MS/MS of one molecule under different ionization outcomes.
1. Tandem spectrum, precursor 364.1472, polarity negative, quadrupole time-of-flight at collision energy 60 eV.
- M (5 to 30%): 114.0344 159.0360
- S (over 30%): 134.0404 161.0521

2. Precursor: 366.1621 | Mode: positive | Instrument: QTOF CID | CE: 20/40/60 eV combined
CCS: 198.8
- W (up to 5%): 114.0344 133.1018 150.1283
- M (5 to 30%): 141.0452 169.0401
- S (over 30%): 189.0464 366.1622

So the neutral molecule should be 365.1545 from 364.1472 as [M-H]-, 365.1548 from 366.1621 as [M+H]+.
formula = C21H20FN3O2
fragments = from the [M-H]- precursor, 161.0521 C9H6FN2-; 159.0360 C9H4FN2-
smiles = CCc1ccc(CCNC(=O)C(=O)Nc2cnc3c(F)cccc3c2)cc1
